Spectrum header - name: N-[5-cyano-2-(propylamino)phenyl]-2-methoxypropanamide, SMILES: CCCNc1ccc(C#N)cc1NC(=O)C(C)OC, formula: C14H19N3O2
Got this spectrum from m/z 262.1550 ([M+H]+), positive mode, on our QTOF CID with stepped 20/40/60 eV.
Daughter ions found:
	176.1190(100) = C10H14N3+
	262.1555(32) = C14H20N3O2+
	202.1345(26) = C12H16N3+
	144.0564(10) = C8H6N3+
	160.0872(8) = C9H10N3+
	212.1183(7) = C13H14N3+
	133.0638(7)
	134.0718(6) = C7H8N3+
	230.1298(5) = C13H16N3O+
	146.0712(5) = C8H8N3+
	118.0533(4) = C7H6N2+
	190.1347(3) = C11H16N3+
	170.0716(3) = C10H8N3+
